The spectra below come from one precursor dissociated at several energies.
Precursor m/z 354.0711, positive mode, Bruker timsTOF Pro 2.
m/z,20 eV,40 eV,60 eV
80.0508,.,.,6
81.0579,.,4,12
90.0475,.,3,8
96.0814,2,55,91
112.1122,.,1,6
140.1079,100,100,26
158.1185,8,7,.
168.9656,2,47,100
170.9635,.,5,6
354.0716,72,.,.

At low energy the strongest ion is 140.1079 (C8H14NO+), but at high energy 168.9656 (C7H6Br+) outgrows it.
1. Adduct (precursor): [M+H]+
2. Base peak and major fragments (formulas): 168.9656 C7H6Br+, 140.1079 C8H14NO+, 96.0814 C6H10N+, 81.0579 C5H7N+
3. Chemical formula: C16H20BrNO3
4. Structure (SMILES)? O=C(O)CCC1CCCN(C(=O)Cc2ccc(Br)cc2)C1
